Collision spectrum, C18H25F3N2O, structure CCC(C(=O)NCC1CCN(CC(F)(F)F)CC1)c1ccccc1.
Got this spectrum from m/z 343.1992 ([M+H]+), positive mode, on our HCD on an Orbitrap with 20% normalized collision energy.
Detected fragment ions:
tall [above 30% of base peak]: 119.0850 / 180.0990 / 343.1988
medium [5-30%]: 197.1257
